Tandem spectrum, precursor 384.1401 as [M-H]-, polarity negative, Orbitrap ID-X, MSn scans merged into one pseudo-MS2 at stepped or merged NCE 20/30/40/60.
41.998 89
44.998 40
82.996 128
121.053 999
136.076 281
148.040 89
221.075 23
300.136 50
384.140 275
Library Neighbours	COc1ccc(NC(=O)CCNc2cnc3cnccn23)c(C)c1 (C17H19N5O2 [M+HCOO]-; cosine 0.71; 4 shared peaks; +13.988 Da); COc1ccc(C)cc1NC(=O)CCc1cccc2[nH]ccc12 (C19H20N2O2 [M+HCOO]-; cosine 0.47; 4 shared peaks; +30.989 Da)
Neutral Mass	385.1460
Candidate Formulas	C28H19NO (+1.8 ppm), C12H19F4N7O3 (-3.0 ppm), C20H23N3O3S (+3.5 ppm); 47 CHNOPSFCl formulas within 5 ppm
Formula	C20H23N3O3S
Groups	amide; methoxy; urea; benzene ring; piperidine; pyrrolidine; thiophene
Smiles	COc1ccc(C)cc1NC(=O)N1CC2CC(NC(=O)c3cccs3)C1C2
